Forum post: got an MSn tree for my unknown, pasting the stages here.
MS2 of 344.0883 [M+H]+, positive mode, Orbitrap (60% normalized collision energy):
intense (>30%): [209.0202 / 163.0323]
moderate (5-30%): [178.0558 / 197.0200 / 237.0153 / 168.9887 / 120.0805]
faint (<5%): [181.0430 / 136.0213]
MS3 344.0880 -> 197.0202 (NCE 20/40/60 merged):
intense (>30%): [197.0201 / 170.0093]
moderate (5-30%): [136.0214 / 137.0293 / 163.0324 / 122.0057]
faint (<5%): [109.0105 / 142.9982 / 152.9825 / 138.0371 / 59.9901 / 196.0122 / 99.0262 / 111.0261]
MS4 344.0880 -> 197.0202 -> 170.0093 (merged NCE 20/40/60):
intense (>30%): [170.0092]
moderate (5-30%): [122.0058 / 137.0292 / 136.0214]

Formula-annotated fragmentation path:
C17H18N3OS2+ -(C9H9NO)-> C8H9N2S2+ -(CHN)-> C7H8NS2+
Question: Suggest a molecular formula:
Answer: C17H17N3OS2
Question: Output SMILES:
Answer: Cc1ccccc1NC(=O)CSc1ncnc2sc(C)c(C)c12
